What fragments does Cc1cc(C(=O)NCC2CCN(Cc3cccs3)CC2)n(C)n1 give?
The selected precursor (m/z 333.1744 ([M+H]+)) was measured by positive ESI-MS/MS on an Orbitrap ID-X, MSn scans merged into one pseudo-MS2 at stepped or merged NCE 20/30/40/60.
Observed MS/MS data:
333.1744:13[C17H25N4OS+] 97.0106:100[C5H5S+] 68.9793:4 53.0386:38[C4H5+] 44.9794:19
